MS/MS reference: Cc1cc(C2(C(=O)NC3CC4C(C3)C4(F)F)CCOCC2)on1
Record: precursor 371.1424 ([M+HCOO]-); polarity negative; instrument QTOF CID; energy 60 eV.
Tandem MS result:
166.084 [9] 136.077 [31][C8H10NO-] 121.053 [7][C7H7NO-]
108.080 [31][C7H10N-] 108.044 [100][C6H6NO-] 95.050 [9][C6H7O-]
92.051 [11][C6H6N-]
Ion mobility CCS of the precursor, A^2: 181.0
